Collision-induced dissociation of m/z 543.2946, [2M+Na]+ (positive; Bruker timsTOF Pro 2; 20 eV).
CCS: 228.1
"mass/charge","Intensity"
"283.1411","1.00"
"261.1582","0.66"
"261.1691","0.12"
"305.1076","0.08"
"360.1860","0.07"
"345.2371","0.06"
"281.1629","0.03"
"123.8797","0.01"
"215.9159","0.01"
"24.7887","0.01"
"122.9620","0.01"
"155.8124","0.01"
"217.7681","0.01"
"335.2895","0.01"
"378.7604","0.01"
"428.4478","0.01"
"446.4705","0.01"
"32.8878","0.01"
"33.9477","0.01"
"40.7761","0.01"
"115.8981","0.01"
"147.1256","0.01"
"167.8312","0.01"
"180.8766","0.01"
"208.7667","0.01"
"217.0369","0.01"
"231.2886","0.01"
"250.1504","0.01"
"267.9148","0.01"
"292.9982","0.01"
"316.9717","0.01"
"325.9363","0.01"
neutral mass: 260.1525
formula: C15H20N2O2
smiles: c1ccc(C(=O)N2CCC(CC(N)=O)C2)c(C)c1C
name: 2-[1-(2,3-dimethylbenzoyl)pyrrolidin-3-yl]acetamide
